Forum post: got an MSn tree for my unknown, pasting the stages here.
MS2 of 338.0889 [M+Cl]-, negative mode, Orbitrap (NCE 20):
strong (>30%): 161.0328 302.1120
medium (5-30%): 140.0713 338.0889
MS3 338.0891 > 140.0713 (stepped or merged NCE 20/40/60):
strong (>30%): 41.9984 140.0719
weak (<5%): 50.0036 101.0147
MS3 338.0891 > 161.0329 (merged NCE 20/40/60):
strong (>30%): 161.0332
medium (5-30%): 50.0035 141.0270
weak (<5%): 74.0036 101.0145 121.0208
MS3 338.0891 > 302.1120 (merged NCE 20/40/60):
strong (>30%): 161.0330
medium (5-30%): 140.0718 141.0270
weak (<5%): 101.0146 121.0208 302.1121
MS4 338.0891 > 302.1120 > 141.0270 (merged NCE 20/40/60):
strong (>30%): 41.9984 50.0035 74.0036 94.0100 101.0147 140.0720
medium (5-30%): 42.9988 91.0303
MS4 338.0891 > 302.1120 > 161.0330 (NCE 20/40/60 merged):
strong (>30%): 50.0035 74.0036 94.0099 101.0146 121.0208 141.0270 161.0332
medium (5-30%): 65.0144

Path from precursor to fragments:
C13H16ClF3N3O2- -(C6H6ClF3N2)-> C7H10NO2-
C13H16ClF3N3O2- -(C7H12ClNO2)-> C6H4F3N2-
C13H16ClF3N3O2- -(ClH)-> C13H15F3N3O2- -(C7H12FNO2)-> C6H3F2N2-
C13H16ClF3N3O2- -(ClH)-> C13H15F3N3O2- -(C7H11NO2)-> C6H4F3N2-
What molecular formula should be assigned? C13H16F3N3O2
2D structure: O=C(Nc1ccc(C(F)(F)F)nc1)NC1(CO)CCCC1
